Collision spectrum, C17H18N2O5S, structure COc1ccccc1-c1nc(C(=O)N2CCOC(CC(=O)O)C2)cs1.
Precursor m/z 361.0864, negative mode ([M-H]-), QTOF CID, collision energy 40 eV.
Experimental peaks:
118.0316;96
175.0088;407
190.0348;1000 (C10H8NOS-)
205.0159;167
210.0422;167
215.0285;106 (C11H7N2OS-)
251.0471;169
257.0069;79
265.0544;143
327.0970;105
CCS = 192.2
